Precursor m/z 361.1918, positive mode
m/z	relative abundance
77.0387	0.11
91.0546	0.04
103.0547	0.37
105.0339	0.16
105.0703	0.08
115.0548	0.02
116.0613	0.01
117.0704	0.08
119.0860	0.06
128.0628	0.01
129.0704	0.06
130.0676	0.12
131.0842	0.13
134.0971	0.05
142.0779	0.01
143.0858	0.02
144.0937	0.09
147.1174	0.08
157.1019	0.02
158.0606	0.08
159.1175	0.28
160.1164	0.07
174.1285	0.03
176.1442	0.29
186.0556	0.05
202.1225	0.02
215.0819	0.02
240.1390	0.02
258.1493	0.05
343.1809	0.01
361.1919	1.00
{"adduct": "[M+H]+", "neutral_mass": "360.1838", "formula": "C23H24N2O2", "rdbe": "13", "groups": "amide, benzene ring", "smiles": "o1cc(CC(=O)N2CCc3c(cccc3C(C)C)C2)nc1-c1ccccc1", "instrument": "Bruker timsTOF Pro 2", "collision_energy": "stepped 20/40/60 eV", "ccs": "196.6"}
